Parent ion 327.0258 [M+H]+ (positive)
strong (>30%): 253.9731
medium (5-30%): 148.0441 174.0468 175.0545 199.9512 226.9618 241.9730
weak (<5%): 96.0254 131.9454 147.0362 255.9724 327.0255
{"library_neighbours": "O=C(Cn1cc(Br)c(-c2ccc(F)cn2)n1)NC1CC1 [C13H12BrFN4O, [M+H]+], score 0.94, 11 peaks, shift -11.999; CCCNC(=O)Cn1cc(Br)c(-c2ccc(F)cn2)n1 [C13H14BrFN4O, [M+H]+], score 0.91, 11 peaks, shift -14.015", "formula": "C12H12BrFN4O", "groups": "amide, pyridine, pyrazole, aryl fluoride, aryl bromide", "name": "2-[4-bromo-3-(5-fluoropyridin-2-yl)-1H-pyrazol-1-yl]-N-ethylacetamide", "smiles": "n1cc(F)ccc1-c1nn(CC(=O)NCC)cc1Br", "instrument": "Bruker timsTOF Pro 2", "collision_energy": "40 eV", "ccs": "165.8"}
